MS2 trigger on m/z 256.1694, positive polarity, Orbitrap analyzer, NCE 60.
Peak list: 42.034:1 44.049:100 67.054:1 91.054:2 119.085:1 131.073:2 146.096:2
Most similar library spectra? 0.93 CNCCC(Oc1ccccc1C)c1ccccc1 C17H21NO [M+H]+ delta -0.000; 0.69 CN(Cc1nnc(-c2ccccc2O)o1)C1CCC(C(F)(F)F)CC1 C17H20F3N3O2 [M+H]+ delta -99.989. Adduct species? [M+H]+. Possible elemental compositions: C17H21NO (-0.7 ppm), C7H19F2N7O (+0.8 ppm), C9H23ClFN5 (-1.9 ppm), C12H21F4N (+4.4 ppm). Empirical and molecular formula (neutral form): C17H21NO. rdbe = 8.
